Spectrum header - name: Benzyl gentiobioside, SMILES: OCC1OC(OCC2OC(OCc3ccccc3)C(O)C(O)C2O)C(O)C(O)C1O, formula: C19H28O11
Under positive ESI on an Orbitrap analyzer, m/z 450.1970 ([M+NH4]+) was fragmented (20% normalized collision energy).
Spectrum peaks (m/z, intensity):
strong (>30%): 91.054 145.050 85.028 97.028 163.060 127.039
medium (5-30%): 217.086 253.107
